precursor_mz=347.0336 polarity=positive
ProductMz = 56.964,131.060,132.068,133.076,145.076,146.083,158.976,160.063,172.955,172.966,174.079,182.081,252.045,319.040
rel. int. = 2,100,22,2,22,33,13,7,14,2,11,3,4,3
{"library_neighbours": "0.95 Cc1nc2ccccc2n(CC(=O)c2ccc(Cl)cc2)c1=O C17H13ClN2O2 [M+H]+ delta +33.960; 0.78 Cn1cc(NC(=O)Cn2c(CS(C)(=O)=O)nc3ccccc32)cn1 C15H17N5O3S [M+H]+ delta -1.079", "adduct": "[M+H]+", "neutral_mass": "346.0276", "candidate_formulas": "C17H7N4O3P (+2.2 ppm), C17H12Cl2N2O2 (-3.6 ppm), C14H5F3N6S (+4.3 ppm), C10H17Cl2F4O2P (-4.7 ppm); 74 CHNOPSFCl formulas within 5 ppm", "formula": "C17H12Cl2N2O2", "fragments": "174.079 C10H10N2O+, 172.955 C7H3Cl2O+, 160.063 C9H8N2O+, 158.976 C7H5Cl2+, 146.083 C9H10N2+, 145.076 C9H9N2+, 132.068 C8H8N2+, 131.060 C8H7N2+", "smiles": "Cc1nc2ccccc2nc1OCC(=O)c1ccc(Cl)c(Cl)c1", "name": "1-(3,4-dichlorophenyl)-2-[(3-methyl-2-quinoxalinyl)oxy]ethanone", "instrument": "Orbitrap ID-X", "collision_energy": "NCE 60"}
